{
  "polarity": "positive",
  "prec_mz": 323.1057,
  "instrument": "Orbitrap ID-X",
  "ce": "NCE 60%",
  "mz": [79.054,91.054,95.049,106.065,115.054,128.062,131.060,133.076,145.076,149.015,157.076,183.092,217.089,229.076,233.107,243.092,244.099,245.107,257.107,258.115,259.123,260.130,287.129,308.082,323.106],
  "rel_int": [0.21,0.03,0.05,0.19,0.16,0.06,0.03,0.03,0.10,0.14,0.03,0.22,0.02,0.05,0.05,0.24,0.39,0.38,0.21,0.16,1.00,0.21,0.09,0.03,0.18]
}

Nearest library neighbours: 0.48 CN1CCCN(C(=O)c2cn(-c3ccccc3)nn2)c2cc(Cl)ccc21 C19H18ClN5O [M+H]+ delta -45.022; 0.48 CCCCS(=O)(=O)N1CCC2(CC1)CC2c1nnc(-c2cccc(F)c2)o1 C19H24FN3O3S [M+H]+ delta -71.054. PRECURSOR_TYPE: [M+H]+. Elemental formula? C18H15ClN4. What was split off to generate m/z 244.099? CH4ClN2. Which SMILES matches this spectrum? Cc1cc2c(cc1Cl)Nc1cc(-c3ccccc3)nnc1N2C.
